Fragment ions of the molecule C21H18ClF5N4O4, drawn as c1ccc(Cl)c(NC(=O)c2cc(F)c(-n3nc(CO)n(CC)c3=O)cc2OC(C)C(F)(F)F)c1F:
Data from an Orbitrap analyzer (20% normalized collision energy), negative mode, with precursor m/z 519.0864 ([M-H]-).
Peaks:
69.0454 [100];
519.0850 [64] (C21H17ClF5N4O4-);
403.0601 [10];
423.0667 [8];
499.0809 [6] (C21H16ClF4N4O4-)
